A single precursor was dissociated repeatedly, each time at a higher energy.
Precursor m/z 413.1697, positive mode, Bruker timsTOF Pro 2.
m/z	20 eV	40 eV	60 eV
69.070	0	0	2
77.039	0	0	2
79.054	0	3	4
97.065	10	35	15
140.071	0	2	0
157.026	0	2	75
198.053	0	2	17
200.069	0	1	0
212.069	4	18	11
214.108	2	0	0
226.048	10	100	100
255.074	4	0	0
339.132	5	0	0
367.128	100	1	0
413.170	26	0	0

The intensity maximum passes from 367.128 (C18H18F3N2O3+) at low energy to 226.048 (C11H7F3NO+) at high energy.
Adduct	[M+H]+
Formula	C20H23F3N2O4
Smiles	CCOC(=O)C1(CNC(=O)c2cc3cc(C(F)(F)F)ccc3n2C)CCCOC1
